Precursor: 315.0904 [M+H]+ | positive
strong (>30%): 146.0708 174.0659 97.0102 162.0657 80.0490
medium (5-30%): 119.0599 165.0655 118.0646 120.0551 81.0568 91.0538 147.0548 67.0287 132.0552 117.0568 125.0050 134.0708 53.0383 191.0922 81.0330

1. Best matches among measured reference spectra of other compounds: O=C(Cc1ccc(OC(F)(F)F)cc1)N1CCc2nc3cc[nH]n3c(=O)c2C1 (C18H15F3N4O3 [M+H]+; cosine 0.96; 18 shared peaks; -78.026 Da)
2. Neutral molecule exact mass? 314.0837
3. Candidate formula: C15H14N4O2S
4. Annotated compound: 7-[2-(2-thienyl)acetyl]-5,6,7,8-tetrahydropyrazolo[1,5-a]pyrido[4,3-d]pyrimidin-9(1H)-one
5. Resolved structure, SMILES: C1Cc2nc3cc[nH]n3c(=O)c2CN1C(=O)Cc1cccs1
6. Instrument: Orbitrap ID-X
7. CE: NCE 60%
